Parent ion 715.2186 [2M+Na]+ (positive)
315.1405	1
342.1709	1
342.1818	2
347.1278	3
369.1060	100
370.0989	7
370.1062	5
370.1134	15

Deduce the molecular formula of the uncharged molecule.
C15H17F3N2O4
Hydrogen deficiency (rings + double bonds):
7
Instrument:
Bruker timsTOF Pro 2
CE:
20 eV
Collision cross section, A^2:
244.2
